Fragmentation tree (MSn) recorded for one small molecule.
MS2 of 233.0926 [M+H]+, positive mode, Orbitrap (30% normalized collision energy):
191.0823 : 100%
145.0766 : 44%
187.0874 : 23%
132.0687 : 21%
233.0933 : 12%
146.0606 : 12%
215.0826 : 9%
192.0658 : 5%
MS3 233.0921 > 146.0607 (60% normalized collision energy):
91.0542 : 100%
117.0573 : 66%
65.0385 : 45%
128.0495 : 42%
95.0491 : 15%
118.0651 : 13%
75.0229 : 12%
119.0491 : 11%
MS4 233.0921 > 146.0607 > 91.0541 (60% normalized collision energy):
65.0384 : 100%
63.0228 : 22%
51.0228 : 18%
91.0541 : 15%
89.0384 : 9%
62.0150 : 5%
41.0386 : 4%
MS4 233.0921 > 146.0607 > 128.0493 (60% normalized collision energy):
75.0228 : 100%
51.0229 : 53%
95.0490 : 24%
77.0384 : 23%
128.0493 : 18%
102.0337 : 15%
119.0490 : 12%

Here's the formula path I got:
C12H13N2O3+ -(C3H5NO2)-> C9H8NO+ -(C2HNO)-> C7H7+
C12H13N2O3+ -(C3H5NO2)-> C9H8NO+ -(H2O)-> C9H6N+
{"formula": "C12H12N2O3", "name": "2-(4-acetamido-1H-indol-1-yl)acetic acid", "smiles": "CC(=O)Nc1cccc2c1ccn2CC(=O)O"}
